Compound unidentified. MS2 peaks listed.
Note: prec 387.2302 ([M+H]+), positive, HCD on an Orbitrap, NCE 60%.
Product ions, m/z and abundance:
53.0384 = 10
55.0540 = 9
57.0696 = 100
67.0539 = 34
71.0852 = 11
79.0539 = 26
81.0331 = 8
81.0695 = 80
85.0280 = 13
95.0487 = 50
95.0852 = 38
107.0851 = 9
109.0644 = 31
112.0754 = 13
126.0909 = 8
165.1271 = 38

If [M+H]+ is correct, the neutral compound is 387.2302 - 1.0073 = 386.2229 Da.
Of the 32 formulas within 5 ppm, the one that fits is C19H34N2O4S (-2.6 ppm, RDBE 4).
Can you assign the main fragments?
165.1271 C11H17O+, loss of C8H18N2O3S
109.0644 C7H9O+, loss of C12H26N2O3S
95.0852 C7H11+, loss of C12H24N2O4S
95.0487 C6H7O+, loss of C13H28N2O3S
81.0695 C6H9+, loss of C13H26N2O4S
67.0539 C5H7+, loss of C14H28N2O4S
57.0696 C4H9+, loss of C15H26N2O4S; butyl cation
Annotation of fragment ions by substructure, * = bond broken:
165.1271 *C(=O)C1CC(*)(CCC(C)(C)C)C1
95.0487 *CCC1(O)CC(*)C1
57.0696 *C(C)(C)C
Conclusion: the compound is CC(C)(C)CCC1(O)CC(C(=O)N2CCOC3(CCS(=N)(=O)CC3)C2)C1, formula C19H34N2O4S.
